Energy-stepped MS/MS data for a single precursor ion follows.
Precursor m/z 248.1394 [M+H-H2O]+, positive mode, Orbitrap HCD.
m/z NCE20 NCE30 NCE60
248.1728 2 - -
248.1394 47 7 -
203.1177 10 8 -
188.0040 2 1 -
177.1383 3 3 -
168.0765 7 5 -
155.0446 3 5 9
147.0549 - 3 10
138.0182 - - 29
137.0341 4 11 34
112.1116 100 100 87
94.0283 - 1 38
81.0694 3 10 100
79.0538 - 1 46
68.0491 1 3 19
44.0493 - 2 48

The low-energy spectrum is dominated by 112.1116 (C7H14N+), the high-energy spectrum by 81.0694 (C6H9+).
1. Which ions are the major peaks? 137.0341 C6H5N2O2+, 112.1116 C7H14N+, 94.0283 C5H4NO+, 81.0694 C6H9+, 79.0538 C6H7+, 68.0491 C4H6N+, 44.0493 C2H6N+
2. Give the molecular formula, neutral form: C13H19N3O3
3. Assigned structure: CN(CC1(O)CCCC1)C(=O)c1cc(C(N)=O)c[nH]1
4. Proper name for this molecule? N2-[(1-hydroxycyclopentyl)methyl]-N2-methyl-1H-pyrrole-2,4-dicarboxamide
